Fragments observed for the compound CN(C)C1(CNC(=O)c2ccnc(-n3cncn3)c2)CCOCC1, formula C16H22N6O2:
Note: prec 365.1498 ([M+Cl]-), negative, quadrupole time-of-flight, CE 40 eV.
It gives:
68.024;10 = C2H2N3- | 108.045;4 = C6H6NO- | 118.040;3 | 145.052;100 = C7H5N4- | 153.033;2 | 329.173;6 = C16H21N6O2-
